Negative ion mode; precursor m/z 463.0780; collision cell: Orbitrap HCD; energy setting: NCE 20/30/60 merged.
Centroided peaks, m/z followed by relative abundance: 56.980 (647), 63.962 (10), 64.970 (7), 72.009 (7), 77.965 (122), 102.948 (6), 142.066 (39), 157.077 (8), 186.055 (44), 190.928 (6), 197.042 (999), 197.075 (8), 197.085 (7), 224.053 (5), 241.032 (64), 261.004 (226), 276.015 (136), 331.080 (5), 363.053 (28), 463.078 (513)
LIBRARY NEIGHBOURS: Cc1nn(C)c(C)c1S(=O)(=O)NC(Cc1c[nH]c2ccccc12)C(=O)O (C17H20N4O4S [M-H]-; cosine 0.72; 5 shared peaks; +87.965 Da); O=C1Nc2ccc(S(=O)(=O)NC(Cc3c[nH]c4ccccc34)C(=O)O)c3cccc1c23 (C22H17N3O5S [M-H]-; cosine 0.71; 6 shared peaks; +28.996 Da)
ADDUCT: [M-H]-
FORMULA: C24H20N2O4S2
FRAGMENTS: 276.015 C13H10NO2S2-; 261.004 C13H9O2S2-; 186.055 C11H8NO2-; 142.066 C10H8N-; 77.965 NO2S-
CLASS: Amino acids, peptides, and analogues
SMILES: Cc1ccc(C#Cc2ccc(S(=O)(=O)NC(Cc3c[nH]c4ccccc34)C(=O)O)s2)cc1
